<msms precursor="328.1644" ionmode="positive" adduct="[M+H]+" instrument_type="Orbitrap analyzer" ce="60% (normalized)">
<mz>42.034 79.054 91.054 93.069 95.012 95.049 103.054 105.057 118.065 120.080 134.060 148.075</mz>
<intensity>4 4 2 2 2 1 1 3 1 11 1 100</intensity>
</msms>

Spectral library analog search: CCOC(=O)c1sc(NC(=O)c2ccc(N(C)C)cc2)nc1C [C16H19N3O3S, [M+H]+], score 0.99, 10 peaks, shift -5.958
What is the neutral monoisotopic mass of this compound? 327.1583
What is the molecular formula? C18H21N3O3
Fragment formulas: 148.075 C9H10NO+; 120.080 C8H10N+; 79.054 C6H7+; 42.034 C2H4N+
Proposed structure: CN(C)c1ccc(C(=O)N2CCN(C(=O)c3ccco3)CC2)cc1
